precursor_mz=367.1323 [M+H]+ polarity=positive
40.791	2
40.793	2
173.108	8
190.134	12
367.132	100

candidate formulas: C20H19ClN4O (+0.8 ppm), C16H24ClFO6 (+1.3 ppm), C10H19F5N6OS (-3.0 ppm), C10H25ClF2N6S2 (+3.1 ppm); 61 CHNOPSFCl formulas within 5 ppm
formula: C20H19ClN4O
precursor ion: C20H20ClN4O+
fragments: 190.134 C11H16N3+; 173.108 C11H13N2+
rdbe: 13
name: 5-CHLORO-N-[(1-PROPYL-1H-1,3-BENZODIAZOL-5-YL)METHYL]-1H-INDOLE-2-CARBOXAMIDE
smiles: CCCn1cnc2cc(CNC(=O)c3cc4cc(Cl)ccc4[nH]3)ccc21
instrument: Orbitrap ID-X
collision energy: NCE 20
